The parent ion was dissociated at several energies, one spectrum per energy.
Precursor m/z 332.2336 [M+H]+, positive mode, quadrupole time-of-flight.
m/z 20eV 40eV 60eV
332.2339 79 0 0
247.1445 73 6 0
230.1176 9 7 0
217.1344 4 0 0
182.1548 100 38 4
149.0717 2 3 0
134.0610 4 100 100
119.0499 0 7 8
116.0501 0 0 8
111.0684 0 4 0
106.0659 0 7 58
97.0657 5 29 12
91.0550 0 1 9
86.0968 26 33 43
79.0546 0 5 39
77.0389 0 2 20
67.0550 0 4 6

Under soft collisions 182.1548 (C11H20NO+) leads; under hard collisions 134.0610 (C8H8NO+) leads.
Label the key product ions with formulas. 247.1445 C14H19N2O2+, 182.1548 C11H20NO+, 134.0610 C8H8NO+, 106.0659 C7H8N+, 97.0657 C6H9O+, 86.0968 C5H12N+, 79.0546 C6H7+, 77.0389 C6H5+. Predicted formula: C19H29N3O2. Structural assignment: NC(=O)c1cccc(CNCC2(N3CCCCC3)CCOCC2)c1.
